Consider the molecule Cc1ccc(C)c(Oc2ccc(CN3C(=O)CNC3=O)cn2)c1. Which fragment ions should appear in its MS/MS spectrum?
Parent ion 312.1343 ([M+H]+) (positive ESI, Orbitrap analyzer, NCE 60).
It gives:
tall [above 30% of base peak]: 79.0538 / 105.0694 / 103.0538 / 95.0487 / 108.0439 | medium [5-30%]: 255.1129 / 77.0382 / 212.1070 / 197.0833 / 184.1119 / 80.0491 / 169.0884 / 208.0716 / 91.0537 / 162.0660 / 53.0383 / 154.0648 / 182.0599 | short [below 5%]: 106.0773 / 168.0805
